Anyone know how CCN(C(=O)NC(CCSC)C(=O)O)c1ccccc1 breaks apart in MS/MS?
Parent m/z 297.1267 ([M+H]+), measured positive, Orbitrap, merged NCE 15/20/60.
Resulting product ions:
dominant: 120.0441 [C7H6NO+],122.0964 [C8H12N+],148.0757 [C9H10NO+],203.1180 [C12H15N2O+]
intermediate: 92.0491 [C6H6N+],104.0528 [C4H10NS+],251.1211 [C13H19N2OS+],297.1268 [C14H21N2O3S+]
